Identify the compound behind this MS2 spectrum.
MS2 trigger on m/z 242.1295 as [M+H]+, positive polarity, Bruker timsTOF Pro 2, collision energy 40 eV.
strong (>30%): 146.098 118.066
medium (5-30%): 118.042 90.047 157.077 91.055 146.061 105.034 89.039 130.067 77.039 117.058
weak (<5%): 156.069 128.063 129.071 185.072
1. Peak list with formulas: 157.077 C10H9N2+, 146.098 C10H12N+, 118.066 C8H8N+, 91.055 C7H7+, 90.047 C7H6+
2. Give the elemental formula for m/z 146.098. C10H12N+
3. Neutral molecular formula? C14H15N3O
4. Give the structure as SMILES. O=C(c1ccc(Cn2cccn2)cc1)N1CCC1
